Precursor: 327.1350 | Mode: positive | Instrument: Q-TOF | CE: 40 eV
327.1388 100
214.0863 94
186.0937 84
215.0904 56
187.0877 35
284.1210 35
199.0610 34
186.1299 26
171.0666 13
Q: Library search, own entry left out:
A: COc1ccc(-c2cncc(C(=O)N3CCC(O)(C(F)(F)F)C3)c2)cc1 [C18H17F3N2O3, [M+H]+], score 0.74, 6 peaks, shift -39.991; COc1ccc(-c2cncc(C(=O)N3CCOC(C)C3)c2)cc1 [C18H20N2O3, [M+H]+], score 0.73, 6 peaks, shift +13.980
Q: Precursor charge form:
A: [M+H]+
Q: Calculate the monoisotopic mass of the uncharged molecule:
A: 326.1267
Q: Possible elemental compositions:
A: C18H24ClFS (+1.8 ppm), C18H18N2O4 (+3.3 ppm), C13H16F2N6O2 (-7.8 ppm), C11H15FN8O3 (+8.0 ppm); 55 CHNOPSFCl formulas within 10 ppm
Q: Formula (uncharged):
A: C18H18N2O4
Q: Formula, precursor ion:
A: C18H19N2O4+
Q: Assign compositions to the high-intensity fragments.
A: 284.1210 C16H16N2O3+; 187.0877 C11H11N2O+; 186.0937 C12H12NO+
Q: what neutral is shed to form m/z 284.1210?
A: C2H3O
Q: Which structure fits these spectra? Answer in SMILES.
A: COc1ccc(-c2cncc(C(=O)N3CCC(C(=O)O)C3)c2)cc1
